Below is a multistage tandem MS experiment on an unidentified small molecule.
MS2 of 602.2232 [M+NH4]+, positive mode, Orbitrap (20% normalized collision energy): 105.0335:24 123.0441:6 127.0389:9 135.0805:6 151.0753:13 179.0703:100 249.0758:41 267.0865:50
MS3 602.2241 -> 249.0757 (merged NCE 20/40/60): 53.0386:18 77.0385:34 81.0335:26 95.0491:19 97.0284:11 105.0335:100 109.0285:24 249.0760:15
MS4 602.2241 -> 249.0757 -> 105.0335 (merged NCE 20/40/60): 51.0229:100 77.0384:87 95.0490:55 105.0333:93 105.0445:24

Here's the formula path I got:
C30H36NO12+ -(C17H23NO7)-> C13H13O5+ -(C6H8O4)-> C7H5O+
So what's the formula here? C30H32O12
What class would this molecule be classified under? Prenol lipids / Terpene glycosides
Biosynthetic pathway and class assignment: Terpenoids > Monoterpenoids > Pinane monoterpenoids
What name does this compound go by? Benzoylpaeoniflorin
Write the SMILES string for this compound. CC12CC3(O)OC(O1)C1(COC(=O)c4ccccc4)C3CC21OC1OC(COC(=O)c2ccccc2)C(O)C(O)C1O
Taxa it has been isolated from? Paeonia lactiflora, Paeonia emodi, among others
